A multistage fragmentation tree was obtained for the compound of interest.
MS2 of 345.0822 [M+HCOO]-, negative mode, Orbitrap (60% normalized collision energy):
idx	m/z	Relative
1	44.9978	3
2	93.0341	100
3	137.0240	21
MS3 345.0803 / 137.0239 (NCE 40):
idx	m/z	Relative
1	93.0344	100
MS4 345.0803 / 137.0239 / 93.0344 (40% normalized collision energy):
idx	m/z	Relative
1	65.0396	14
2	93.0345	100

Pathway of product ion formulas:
C14H17O10-, minus C7H12O7 gives C7H5O3-, minus CO2 gives C6H5O-
State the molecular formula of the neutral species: C13H16O8
Compound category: Carbohydrates and carbohydrate conjugates
Identify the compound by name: 4-(beta-D-glucosyloxy)benzoic acid
Enter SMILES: O=C(O)c1ccc(OC2OC(CO)C(O)C(O)C2O)cc1
List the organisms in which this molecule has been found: Pinus densiflora, Picea abies, Lithospermum erythrorhizon, among others
